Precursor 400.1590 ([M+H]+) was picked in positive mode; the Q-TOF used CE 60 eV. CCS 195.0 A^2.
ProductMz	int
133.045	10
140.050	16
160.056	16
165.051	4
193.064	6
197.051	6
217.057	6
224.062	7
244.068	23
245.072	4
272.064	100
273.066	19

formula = C20H19F2N5O2
smiles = O=C1CC(CNC(=O)c2cnn3c(C(F)F)cc(-c4ccccc4)nc23)CCN1
